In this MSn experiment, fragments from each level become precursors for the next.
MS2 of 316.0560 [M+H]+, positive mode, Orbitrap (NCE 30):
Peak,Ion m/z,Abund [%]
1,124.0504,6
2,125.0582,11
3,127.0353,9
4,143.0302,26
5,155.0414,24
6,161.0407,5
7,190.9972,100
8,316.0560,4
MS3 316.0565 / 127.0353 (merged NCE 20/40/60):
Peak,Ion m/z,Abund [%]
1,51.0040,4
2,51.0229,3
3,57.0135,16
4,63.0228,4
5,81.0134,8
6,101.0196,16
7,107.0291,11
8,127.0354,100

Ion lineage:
C12H12F2N3O3S+, minus C5H7N3O3S gives C7H5F2+
Best-fit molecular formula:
C12H11F2N3O3S
Predicted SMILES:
Cc1cc(F)c(S(=O)(=O)Nc2nnc(C3CC3)o2)cc1F
